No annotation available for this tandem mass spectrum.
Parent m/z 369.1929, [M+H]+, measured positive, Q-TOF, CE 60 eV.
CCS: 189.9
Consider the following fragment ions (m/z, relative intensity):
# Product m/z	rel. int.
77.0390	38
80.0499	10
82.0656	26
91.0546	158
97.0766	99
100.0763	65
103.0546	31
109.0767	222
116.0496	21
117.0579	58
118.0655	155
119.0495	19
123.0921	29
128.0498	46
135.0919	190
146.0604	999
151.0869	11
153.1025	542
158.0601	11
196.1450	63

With [M+H]+ as the ion type, we get M = 369.1929 - 1.0073 = 368.1856.
Within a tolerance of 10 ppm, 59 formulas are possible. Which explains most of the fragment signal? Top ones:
C13H24N10OS +0.3 ppm, 100%
C17H25FN4O4 -1.0 ppm, 100%
C20H24N4O3 +2.1 ppm, 100%
C15H25ClN8O +4.4 ppm, 100%
Coverage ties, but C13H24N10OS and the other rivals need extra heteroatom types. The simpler C20H24N4O3 is right (+2.1 ppm; RDBE 11).
Product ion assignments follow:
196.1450 C10H18N3O+, loss of C10H7NO2
153.1025 C8H13N2O+, loss of C12H12N2O2
146.0604 C9H8NO+, loss of C11H17N3O2
135.0919 C8H11N2+, loss of C12H14N2O3
118.0655 C8H8N+, loss of C12H17N3O3
109.0767 C6H9N2+, loss of C14H16N2O3
100.0763 C5H10NO+, loss of C15H15N3O2; methylene-morpholinium
97.0766 C5H9N2+, loss of C15H16N2O3
91.0546 C7H7+, loss of C13H18N4O3; benzyl/tropylium
For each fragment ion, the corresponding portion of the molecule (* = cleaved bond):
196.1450 *N1CCOC(Cn2nc(C)cc2C)C1
146.0604 *Cc1ccc2c(c1)NC(=O)C2
135.0919 *CC(*)Cn1nc(C)cc1C
109.0767 *Cn1nc(C)cc1C
ID: C(=O)(Cc1ccc2c(c1)NC(=O)C2)N1CCOC(Cn2nc(C)cc2C)C1  FORMULA: C20H24N4O3
